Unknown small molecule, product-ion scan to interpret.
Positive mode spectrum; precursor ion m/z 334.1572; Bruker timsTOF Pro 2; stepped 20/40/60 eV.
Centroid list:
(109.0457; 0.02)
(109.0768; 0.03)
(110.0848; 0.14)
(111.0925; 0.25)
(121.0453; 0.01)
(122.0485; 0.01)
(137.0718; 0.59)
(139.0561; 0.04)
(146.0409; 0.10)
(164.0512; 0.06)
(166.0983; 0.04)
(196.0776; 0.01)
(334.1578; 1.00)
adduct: [M+H]+
formula: C17H20FN3O3
smiles: Cc1nn(C)c(C)c1C(=O)NCC(C(=O)OC)c1ccc(F)cc1
